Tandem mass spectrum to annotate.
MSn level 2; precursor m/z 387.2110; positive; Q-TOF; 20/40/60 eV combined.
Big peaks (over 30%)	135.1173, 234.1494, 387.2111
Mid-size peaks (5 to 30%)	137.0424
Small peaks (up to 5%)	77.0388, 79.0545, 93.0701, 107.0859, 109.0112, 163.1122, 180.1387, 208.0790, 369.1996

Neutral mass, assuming [M+H]+: 387.2110 - 1.0073 = 386.2037 Da.
76 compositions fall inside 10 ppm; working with C22H30N2O2S (+2.4 ppm; RDBE 9).
Taking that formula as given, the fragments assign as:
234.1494 C14H20NO2+, loss of C8H11NS
137.0424 C8H9S+, loss of C14H22N2O2
135.1173 C10H15+, loss of C12H16N2O2S
107.0859 C8H11+, loss of C14H20N2O2S
93.0701 C7H9+, loss of C15H22N2O2S
Rough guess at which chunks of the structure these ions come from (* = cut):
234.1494 *C(=O)CCNC(=O)C12CC3CC(CC(C3)C1)C2
137.0424 *CCSc1ccccc1
135.1173 *C12CC3CC(CC(C3)C1)C2
The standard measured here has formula C22H30N2O2S and structure O=C(CCNC(=O)C12CC3CC(CC(C3)C1)C2)NCCSc1ccccc1.
